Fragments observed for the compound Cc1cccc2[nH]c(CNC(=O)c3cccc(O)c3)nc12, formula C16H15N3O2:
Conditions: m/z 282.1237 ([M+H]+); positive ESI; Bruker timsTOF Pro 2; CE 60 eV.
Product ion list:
strong (>30%): 77.039 [C6H5+] 95.013 128.051 [C9H6N+] 130.066 [C9H8N+]
medium (5-30%): 101.039 103.055 104.050 [C7H6N+] 117.058 [C8H7N+] 140.050 142.053 [C9H6N2+] 155.061 156.068 157.076
weak (<5%): 89.039 [C7H5+] 90.047 91.055 108.044 [C6H6NO+] 118.053 [C7H6N2+] 119.060 [C7H7N2+] 129.045 [C8H5N2+]
Collision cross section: 168.1
